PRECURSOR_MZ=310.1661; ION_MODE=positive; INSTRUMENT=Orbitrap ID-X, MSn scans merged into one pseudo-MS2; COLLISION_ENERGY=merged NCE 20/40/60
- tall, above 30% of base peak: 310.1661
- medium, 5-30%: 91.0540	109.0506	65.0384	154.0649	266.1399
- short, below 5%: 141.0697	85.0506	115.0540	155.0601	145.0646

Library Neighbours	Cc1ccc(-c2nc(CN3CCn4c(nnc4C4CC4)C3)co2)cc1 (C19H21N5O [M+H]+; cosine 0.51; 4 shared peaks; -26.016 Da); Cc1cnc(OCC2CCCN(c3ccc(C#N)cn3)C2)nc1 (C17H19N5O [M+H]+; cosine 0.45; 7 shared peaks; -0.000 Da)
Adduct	[M+H]+
Formula	C17H19N5O
Fragments	266.1399 C15H16N5+, 91.0540 C7H7+
Smiles	Cc1nc2ncnn2c(N2CCOCC2)c1Cc1ccccc1
Name	6-benzyl-5-methyl-7-(4-morpholinyl)[1,2,4]triazolo[1,5-a]pyrimidine
